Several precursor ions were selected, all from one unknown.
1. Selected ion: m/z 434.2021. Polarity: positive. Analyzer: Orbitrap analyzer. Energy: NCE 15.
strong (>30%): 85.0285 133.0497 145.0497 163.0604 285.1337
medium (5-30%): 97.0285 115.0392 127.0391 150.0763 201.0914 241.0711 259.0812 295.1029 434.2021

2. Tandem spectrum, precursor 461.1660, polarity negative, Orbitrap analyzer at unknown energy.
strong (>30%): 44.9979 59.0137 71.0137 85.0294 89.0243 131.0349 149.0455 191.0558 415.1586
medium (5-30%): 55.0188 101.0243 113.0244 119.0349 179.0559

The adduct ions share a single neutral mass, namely 416.1683 from 434.2021 as [M+NH4]+, 416.1678 from 461.1660 as [M+HCOO]-.
Elemental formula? C19H28O10
Fragment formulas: from the [M+HCOO]- precursor, 149.0455 C5H9O5-; 131.0349 C5H7O4-; 89.0243 C3H5O3-; 59.0137 C2H3O2-; 44.9979 CHO2-
To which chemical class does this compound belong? Carbohydrates and carbohydrate conjugates
State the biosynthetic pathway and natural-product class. Shikimates and Phenylpropanoids; Phenylethanoids (C6-C2)
2D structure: OC1COC(OCC2OC(OCCc3ccccc3)C(O)C(O)C2O)C(O)C1O
Library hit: 2-Phenylethyl beta-primeveroside
